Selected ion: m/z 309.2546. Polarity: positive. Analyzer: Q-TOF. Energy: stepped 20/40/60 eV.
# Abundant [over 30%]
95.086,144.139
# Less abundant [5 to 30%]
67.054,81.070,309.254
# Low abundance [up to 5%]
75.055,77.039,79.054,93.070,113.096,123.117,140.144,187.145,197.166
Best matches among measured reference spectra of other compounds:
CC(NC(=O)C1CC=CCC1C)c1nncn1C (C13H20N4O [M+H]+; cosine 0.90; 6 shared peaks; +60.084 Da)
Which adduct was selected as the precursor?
[M+H]+
Formulas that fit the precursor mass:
C15H33FN2O3 (-0.6 ppm), C11H32N8S (+0.8 ppm), C18H32N2O2 (+3.1 ppm), C11H29FN8O (+8.1 ppm); 7 CHNOPSFCl formulas within 10 ppm
Assigned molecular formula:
C18H32N2O2
Looking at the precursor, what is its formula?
C18H33N2O2+
Can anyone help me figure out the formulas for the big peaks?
144.139 C8H18NO+, 95.086 C7H11+, 81.070 C6H9+
Which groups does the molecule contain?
alcohol; urea
Translate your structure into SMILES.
C1CCC(C2CC2)CC1NC(=O)N(C)C1CCC(CO)CC1
